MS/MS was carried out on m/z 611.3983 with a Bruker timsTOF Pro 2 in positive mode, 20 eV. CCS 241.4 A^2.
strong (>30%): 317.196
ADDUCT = [2M+Na]+
NEUTRAL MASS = 294.2056
FORMULA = C15H26N4O2
